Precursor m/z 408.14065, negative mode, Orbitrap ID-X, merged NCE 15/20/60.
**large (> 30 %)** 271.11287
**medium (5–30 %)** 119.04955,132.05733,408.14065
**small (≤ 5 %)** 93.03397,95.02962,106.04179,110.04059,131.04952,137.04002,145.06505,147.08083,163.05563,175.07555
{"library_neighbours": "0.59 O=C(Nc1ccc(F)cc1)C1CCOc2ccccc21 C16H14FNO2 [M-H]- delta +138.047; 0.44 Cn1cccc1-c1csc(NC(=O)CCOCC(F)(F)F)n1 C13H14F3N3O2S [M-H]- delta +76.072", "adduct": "[M-H]-", "neutral_mass": "409.1489", "candidate_formulas": "C21H26Cl2FN3 (-2.1 ppm), C24H21F2NO3 (-2.5 ppm), C15H23N9OS2 (+3.0 ppm); 74 CHNOPSFCl formulas within 5 ppm", "formula": "C24H21F2NO3", "precursor_ion": "C24H20F2NO3-", "fragments": "175.07555 C11H11O2-, 132.05733 C9H8O-, 119.04955 C8H7O-", "smiles": "O=C1C(CCC(O)c2ccc(F)cc2)C(c2ccc(O)cc2)N1c1ccc(F)cc1", "name": "Ezetimibe"}
